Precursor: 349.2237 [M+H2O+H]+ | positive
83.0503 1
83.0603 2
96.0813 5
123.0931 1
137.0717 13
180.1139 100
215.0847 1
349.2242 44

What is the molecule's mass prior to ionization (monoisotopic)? 330.2056
From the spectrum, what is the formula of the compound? C18H26N4O2
Identify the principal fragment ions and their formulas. 180.1139 C9H14N3O+, 137.0717 C7H9N2O+, 96.0813 C6H10N+
Proposed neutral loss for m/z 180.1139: C9H15NO2
Index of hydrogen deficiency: 8
Assigned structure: COCc1ccc(CNCC2CC(c3nnc(C)[nH]3)CC2O)cc1
Name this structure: (1R,2R)-2-[({[4-(methoxymethyl)phenyl]methyl}amino)methyl]-4-(5-methyl-4H-1,2,4-triazol-3-yl)cyclopentan-1-ol
Instrument: Bruker timsTOF Pro 2
CE: stepped 20/40/60 eV
Collision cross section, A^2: 192.6
